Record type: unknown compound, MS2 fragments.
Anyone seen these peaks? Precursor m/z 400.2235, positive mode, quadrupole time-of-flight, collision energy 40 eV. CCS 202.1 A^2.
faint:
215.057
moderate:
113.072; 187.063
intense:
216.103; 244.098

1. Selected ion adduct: [M+H]+
2. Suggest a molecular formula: C22H29N3O4
3. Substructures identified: amide; benzene ring; indole; piperazine
4. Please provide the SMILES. CCOc1cc2c(c3[nH]c(C(=O)N4CCN(C(=O)C(C)C)CC4)cc13)OC(C)C2
